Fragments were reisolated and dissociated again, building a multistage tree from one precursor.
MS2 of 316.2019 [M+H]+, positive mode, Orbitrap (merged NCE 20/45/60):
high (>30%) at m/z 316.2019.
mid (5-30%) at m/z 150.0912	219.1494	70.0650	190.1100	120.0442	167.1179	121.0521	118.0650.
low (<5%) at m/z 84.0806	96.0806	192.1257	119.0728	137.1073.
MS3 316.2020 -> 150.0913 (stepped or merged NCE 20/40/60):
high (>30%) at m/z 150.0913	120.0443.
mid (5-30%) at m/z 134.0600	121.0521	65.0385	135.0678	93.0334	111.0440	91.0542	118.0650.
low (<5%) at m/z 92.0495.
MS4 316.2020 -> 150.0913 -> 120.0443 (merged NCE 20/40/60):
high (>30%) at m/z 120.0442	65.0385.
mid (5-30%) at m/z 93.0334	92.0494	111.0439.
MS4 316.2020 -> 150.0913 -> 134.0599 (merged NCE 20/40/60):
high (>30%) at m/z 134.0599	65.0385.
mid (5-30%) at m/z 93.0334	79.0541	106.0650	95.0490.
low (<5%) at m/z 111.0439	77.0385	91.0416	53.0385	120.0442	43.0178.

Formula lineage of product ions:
C18H26N3O2+ -(C9H14N2O)-> C9H12NO+ -(C2H6)-> C7H6NO+
C18H26N3O2+ -(C9H14N2O)-> C9H12NO+ -(CH4)-> C8H8NO+
What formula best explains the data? C18H25N3O2
What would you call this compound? 1-cyclopropyl-3-[4-(2-methoxyphenyl)piperazin-1-yl]pyrrolidin-2-one
Structure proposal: COc1ccccc1N1CCN(C2CCN(C3CC3)C2=O)CC1
